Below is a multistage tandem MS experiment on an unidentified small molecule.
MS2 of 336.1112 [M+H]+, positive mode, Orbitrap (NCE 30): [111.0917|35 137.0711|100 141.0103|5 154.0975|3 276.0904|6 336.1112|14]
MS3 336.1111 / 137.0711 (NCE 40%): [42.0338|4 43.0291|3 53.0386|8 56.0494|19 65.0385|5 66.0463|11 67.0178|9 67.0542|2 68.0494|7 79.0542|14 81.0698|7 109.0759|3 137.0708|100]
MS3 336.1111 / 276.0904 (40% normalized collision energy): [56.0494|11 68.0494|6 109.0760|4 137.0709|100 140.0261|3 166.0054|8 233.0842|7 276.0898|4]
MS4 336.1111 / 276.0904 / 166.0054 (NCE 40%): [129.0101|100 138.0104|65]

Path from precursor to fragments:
C16H19ClN3O3+, minus C9H10ClNO2 gives C7H9N2O+
C16H19ClN3O3+, minus C2H4O2 gives C14H15ClN3O+, minus C6H10N2 gives C8H5ClNO+
{"formula": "C16H18ClN3O3", "smiles": "n1(C)nc(C)c(C(=O)NC(CC(=O)O)c2cccc(Cl)c2)c1C"}
